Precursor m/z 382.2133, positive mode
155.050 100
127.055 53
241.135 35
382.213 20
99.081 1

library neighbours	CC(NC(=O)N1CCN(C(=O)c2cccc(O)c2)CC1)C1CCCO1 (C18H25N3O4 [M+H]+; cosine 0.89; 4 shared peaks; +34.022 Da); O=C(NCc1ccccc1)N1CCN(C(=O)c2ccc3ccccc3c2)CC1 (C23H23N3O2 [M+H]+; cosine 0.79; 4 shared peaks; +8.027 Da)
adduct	[M+H]+
formula	C22H27N3O3
smiles	CC(NC(=O)N1CCN(C(=O)c2cccc3ccccc23)CC1)C1CCCO1
name	4-(naphthalene-1-carbonyl)-N-[1-(oxolan-2-yl)ethyl]piperazine-1-carboxamide
instrument	Bruker timsTOF Pro 2
collision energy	20/40/60 eV combined
ccs	196.8
